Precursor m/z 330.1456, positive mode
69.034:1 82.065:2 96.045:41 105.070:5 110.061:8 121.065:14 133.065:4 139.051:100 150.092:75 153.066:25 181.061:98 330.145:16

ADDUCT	[M+H]+
FORMULA	C17H19N3O4
FRAGMENTS	181.061 C8H9N2O3+, 150.092 C9H12NO+, 139.051 C6H7N2O2+
SMILES	Cc1[nH]c(=O)[nH]c(=O)c1CCC(=O)N1CCc2ccc(O)cc2C1
INSTRUMENT	Bruker timsTOF Pro 2
COLLISION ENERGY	stepped 20/40/60 eV
CCS	182.4
